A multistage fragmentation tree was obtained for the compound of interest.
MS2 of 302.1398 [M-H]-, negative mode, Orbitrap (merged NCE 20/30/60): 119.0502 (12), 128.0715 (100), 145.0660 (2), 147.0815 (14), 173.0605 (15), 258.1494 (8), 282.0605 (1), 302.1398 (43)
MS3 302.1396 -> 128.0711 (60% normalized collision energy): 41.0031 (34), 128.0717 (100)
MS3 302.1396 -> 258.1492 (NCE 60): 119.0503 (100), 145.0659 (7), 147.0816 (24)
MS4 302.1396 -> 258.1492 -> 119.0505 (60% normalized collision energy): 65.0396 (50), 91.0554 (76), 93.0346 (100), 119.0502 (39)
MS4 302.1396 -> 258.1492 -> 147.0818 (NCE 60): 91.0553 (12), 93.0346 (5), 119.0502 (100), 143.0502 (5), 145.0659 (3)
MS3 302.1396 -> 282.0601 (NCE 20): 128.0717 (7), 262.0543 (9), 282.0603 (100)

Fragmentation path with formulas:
C17H20NO4- -(C11H10O2)-> C6H10NO2-
C17H20NO4- -(CO2)-> C16H20NO2- -(C8H13NO)-> C8H7O-
C17H20NO4- -(CO2)-> C16H20NO2- -(C6H9NO)-> C10H11O-
What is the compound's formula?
C17H21NO4
Structure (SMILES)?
Oc1cccc2c1CCCC2C(=O)N1CCCC(C(=O)O)C1
